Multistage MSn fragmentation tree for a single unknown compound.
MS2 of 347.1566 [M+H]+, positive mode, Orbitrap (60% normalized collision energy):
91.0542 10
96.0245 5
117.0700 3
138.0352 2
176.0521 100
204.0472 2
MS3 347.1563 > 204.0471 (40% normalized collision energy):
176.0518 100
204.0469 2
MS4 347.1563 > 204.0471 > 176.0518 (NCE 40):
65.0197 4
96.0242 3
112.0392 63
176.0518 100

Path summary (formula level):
C19H21F2N2O2+ -(C8H14FN)-> C11H7FNO2+ -(CO)-> C10H7FNO+
1. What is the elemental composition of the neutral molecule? C19H20F2N2O2
2. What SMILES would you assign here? O=C(c1cc(OCC(F)F)ccn1)N1CCC(Cc2ccccc2)C1
